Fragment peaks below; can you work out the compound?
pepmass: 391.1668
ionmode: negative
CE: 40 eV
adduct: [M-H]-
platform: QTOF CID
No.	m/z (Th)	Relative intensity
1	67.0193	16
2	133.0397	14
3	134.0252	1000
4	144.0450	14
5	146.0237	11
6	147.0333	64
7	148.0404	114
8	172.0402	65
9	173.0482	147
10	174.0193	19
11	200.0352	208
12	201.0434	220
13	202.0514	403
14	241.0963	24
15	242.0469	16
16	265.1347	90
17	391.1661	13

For [M-H]- the neutral molecule weighs 391.1668 + 1.0073 = 392.1741.
Accurate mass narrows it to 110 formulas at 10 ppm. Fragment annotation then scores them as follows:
C16H24N8O2S -0.6 ppm, 99%
C23H24N2O4 +1.2 ppm, 100%
C20H25FN2O5 -1.7 ppm, 100%
Tied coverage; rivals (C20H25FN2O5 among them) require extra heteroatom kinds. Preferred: C23H24N2O4, +1.2 ppm, RDBE 13.
Fragments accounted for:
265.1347 C17H17N2O-, loss of C6H6O3
202.0514 C11H8NO3-, loss of C12H15NO
200.0352 C11H6NO3-, loss of C12H17NO
173.0482 C10H7NO2-, loss of C13H16NO2
172.0402 C10H6NO2-, loss of C13H17NO2
148.0404 C8H6NO2-, loss of C15H17NO2
134.0252 C7H4NO2-, loss of C16H19NO2
Record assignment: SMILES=c1ccoc1C(=O)Nc1cccc(OCC(=O)NC(CC)c2ccc(C)cc2)c1; formula=C23H24N2O4
